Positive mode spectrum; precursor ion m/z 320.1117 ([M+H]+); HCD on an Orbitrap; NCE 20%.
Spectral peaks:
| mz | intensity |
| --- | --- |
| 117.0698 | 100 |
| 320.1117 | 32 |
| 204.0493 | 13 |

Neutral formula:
C15H12F3N5
Degree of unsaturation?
11
Propose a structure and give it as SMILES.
FC(F)(F)c1cc(NCC2Cc3ccccc32)n2ncnc2n1
